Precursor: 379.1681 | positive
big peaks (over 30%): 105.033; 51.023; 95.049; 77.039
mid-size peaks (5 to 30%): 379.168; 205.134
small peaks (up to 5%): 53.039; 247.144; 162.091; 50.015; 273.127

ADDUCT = [M+H]+
FORMULA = C19H26N2O4S
PRECURSOR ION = C19H27N2O4S+
DIAGNOSTIC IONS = 105.033 = benzoyl; 77.039 = phenyl
SMILES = O=C(CS(=O)(=O)C1CCCC1)N1CCCN(C(=O)c2ccccc2)CC1
NAME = 1-(4-benzoyl-1,4-diazepan-1-yl)-2-(cyclopentanesulfonyl)ethan-1-one
INSTRUMENT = Orbitrap ID-X, MSn scans merged into one pseudo-MS2
COLLISION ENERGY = merged NCE 20/30/40/60
